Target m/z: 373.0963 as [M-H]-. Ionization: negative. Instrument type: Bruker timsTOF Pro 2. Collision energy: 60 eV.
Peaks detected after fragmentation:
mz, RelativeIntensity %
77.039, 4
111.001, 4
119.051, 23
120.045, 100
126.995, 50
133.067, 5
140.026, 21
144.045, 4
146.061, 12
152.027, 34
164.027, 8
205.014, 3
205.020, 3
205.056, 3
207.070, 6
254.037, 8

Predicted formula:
C19H19ClN2O4
Best-matching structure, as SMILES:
O=C(O)c1cccc(C(=O)NCc2cc(Cl)ccc2N2CCOCC2)c1
